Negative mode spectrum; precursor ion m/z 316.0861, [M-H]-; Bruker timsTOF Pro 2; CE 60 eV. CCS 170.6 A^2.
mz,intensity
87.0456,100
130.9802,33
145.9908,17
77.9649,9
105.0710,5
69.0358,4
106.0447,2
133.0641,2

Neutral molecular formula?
C13H19NO6S
Putative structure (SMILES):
CC(C)(C(=O)O)C1(O)CCN(S(=O)(=O)c2ccoc2)CC1
